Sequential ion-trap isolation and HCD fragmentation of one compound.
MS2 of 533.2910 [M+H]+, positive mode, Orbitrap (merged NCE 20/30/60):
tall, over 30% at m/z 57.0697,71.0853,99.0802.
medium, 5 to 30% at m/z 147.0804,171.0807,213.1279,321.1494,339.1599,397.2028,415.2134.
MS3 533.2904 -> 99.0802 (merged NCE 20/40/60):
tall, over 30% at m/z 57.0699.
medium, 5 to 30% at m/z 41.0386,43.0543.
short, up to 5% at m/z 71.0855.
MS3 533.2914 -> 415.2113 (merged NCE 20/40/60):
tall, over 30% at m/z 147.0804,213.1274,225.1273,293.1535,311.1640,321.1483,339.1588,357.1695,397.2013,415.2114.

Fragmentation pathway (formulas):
C30H42FO7+ -(C24H31FO6)-> C6H11O+
C30H42FO7+ -(C6H11FO)-> C24H31O6+
Formula	C30H41FO7
Name	Triamcinolone hexacetonide
Smiles	CC(C)(C)CC(=O)OCC(=O)C12OC(C)(C)OC1CC1C3CCC4=CC(=O)C=CC4(C)C3(F)C(O)CC12C
